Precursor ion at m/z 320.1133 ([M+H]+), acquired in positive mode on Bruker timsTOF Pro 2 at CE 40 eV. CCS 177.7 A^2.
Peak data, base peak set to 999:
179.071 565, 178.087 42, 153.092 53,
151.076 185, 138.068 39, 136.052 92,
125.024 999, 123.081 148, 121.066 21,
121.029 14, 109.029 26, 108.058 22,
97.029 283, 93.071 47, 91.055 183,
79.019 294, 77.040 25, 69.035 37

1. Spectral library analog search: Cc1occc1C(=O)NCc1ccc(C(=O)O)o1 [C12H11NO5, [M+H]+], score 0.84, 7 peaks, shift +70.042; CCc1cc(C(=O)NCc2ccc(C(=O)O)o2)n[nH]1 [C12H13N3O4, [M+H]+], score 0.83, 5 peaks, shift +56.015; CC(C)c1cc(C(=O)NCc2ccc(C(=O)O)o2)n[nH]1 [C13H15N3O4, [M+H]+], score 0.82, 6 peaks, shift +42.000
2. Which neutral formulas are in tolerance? C16H17NO6 (+1.4 ppm), C9H14F5N5O2 (-2.3 ppm), C17H18FNO2S (+5.6 ppm), C11H23F2NO3S2 (-8.5 ppm); 55 CHNOPSFCl formulas within 10 ppm
3. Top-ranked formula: C16H17NO6
4. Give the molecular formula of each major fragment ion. 179.071 C10H11O3+, 151.076 C9H11O2+, 125.024 C6H5O3+, 97.029 C5H5O2+, 79.019 C5H3O+
5. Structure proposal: COc1cc(C(=O)NCc2ccc(C(=O)O)o2)cc(OC)c1C
